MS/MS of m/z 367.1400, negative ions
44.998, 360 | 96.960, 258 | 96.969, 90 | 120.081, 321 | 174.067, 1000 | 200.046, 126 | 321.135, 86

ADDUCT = [M+HCOO]-
CANDIDATE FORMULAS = C13H18F4N4O (+0.4 ppm), C10H19F5N4O2 (-3.2 ppm), C18H18N4O2 (-3.7 ppm); 21 CHNOPSFCl formulas within 5 ppm
FORMULA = C18H18N4O2
NEUTRAL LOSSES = CH2O2 (formic acid from the adduct) to 321.135
SMILES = O=c1c(NC(=O)Nc2cccc(C)c2C)c(C)nc2ccccn12
INSTRUMENT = Orbitrap ID-X
COLLISION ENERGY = 20% (normalized)
